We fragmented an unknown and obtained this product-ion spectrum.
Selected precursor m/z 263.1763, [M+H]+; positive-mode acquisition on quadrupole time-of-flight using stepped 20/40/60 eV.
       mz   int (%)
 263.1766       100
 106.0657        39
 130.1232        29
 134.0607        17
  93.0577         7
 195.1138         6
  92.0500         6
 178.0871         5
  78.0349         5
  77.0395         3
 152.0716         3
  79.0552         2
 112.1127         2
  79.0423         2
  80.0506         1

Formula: C15H22N2O2
Smiles: CCC1(C)CN(C(=O)CCc2cccnc2)CCO1
